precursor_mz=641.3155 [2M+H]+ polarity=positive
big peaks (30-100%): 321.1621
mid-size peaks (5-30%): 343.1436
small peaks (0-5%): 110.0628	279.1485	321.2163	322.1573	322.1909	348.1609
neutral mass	320.1536
formula	C17H21FN2O3
smiles	CC(=O)N1CCCC(O)(C(=O)N2CCc3cc(F)ccc3C2)C1
instrument	Bruker timsTOF Pro 2
collision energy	20 eV
ccs	233.0
